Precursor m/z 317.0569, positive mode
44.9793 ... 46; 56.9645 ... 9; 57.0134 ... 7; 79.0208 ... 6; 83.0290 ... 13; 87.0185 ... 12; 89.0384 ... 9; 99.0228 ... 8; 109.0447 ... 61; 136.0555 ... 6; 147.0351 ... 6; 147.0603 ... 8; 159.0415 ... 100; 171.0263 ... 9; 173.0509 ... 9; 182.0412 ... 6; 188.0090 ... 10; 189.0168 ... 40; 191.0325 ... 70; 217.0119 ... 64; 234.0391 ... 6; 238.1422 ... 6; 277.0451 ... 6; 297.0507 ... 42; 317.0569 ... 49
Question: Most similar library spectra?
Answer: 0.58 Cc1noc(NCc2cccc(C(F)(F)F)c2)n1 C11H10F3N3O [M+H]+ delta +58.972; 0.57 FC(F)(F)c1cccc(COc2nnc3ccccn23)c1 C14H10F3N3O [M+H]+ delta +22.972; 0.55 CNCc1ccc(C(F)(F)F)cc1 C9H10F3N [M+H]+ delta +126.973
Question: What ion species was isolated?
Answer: [M+H]+
Question: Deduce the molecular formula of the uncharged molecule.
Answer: C13H11F3N2O2S
Question: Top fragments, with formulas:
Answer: 297.0507 C13H11F2N2O2S+, 277.0451 C13H10FN2O2S+, 159.0415 C8H6F3+, 109.0447 C7H6F+, 89.0384 C7H5+, 44.9793 CHS+
Question: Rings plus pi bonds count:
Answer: 8
Question: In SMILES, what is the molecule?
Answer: O=c1cc(CSCc2cccc(C(F)(F)F)c2)[nH]c(=O)[nH]1
Question: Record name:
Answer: 6-({[3-(trifluoromethyl)benzyl]sulfanyl}methyl)-2,4(1H,3H)-pyrimidinedione
Question: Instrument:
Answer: Orbitrap ID-X, MSn scans merged into one pseudo-MS2
Question: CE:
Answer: merged NCE 20/30/40/60
